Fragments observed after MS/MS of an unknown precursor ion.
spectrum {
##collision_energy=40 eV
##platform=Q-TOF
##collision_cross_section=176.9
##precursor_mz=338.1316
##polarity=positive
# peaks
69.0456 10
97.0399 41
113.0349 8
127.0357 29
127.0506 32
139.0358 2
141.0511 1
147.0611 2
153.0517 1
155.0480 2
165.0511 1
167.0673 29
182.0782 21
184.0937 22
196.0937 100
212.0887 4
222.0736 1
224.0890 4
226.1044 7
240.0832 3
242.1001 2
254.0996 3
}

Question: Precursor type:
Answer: [M+H]+
Question: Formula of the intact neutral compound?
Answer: C16H17F2N3O3
Question: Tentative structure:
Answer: Cc1noc(COCC(=O)N2CCC(c3c(F)cccc3F)C2)n1
